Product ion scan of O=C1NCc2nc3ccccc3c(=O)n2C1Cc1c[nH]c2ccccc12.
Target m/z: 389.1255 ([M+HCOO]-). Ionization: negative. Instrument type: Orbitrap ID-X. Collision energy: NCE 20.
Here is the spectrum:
{"x": [214.062,343.118,216.077,44.998], "I": [100,24,4,4], "assignment": ["C11H8N3O2-","","C11H10N3O2-",""]}
